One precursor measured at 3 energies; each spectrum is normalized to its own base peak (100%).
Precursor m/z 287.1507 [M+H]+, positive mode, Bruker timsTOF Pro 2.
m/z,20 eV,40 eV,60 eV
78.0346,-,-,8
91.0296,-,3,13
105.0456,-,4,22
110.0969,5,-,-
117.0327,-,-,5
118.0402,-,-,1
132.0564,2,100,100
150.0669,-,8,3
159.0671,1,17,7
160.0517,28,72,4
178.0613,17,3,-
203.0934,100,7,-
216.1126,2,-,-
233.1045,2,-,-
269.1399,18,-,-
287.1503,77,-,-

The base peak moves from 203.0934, C10H11N4O+, at the lowest energy to 132.0564, C7H6N3+, at the highest.
- Molecular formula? C15H18N4O2
- Canonical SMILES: Cn1cnc2c(C(=O)N3CCOC(C4CC4)C3)ccnc21
